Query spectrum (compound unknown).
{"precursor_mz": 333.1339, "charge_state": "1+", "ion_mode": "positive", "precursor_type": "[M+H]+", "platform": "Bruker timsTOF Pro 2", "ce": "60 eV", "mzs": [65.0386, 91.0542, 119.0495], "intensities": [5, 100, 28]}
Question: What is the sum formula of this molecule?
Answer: C19H16N4O2
Question: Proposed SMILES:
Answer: Cc1ccc(C(=O)Nc2ccccc2NC(=O)c2ccnnc2)cc1
